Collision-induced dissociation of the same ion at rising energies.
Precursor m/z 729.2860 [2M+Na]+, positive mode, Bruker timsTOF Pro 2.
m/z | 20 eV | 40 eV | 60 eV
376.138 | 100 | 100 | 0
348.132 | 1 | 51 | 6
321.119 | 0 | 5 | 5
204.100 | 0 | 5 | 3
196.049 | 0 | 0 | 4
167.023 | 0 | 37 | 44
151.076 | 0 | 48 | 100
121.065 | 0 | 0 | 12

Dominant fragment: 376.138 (C18H19N5NaO3+) at low energy, 151.076 (C9H11O2+) at high energy.
FRAGMENTS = 376.138 C18H19N5NaO3+; 151.076 C9H11O2+; 121.065 C8H9O+
FORMULA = C18H19N5O3
SMILES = COc1ccc(CN(C)C(=O)c2ccccc2-n2cnnn2)c(OC)c1
